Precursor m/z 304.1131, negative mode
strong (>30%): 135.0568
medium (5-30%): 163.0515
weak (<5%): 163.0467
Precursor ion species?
[M-H]-
Exact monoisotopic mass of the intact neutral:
305.1198
Elemental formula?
C15H19N3O2S
DBE:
8
Can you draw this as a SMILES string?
CCN(Cc1cccs1)C(=O)Cc1c(C)nc(C)[nH]c1=O
Instrument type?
Bruker timsTOF Pro 2
CE:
60 eV
CCS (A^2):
170.5
